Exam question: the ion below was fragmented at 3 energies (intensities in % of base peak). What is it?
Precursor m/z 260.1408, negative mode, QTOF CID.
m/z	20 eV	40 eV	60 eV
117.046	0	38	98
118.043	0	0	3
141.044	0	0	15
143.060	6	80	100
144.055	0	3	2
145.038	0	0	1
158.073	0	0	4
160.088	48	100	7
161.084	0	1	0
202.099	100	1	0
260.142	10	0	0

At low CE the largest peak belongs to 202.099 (C11H12N3O-); by high CE, 143.060 (C9H7N2-) is largest.
{"adduct": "[M-H]-", "formula": "C14H19N3O2", "smiles": "CC(NC(=O)CC(C)(C)O)c1nc2ccccc2[nH]1"}
